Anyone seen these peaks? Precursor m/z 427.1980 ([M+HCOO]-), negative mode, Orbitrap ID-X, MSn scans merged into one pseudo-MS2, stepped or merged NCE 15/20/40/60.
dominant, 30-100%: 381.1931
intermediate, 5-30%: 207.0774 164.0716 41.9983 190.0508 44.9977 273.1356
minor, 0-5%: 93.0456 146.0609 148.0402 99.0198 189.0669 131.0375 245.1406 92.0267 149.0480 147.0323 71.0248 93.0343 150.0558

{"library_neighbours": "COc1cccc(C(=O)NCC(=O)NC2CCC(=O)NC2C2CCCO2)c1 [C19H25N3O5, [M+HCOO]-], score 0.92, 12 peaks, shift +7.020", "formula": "C21H26N4O3", "neutral_losses": "CH2O2 (formic acid from the adduct) to 381.1931", "rdbe": "11", "groups": "amide; methoxy; benzene ring; pyridine; piperidine", "smiles": "COc1cccc(C(=O)NCC(=O)NCC2CCN(c3ccncc3)CC2)c1"}
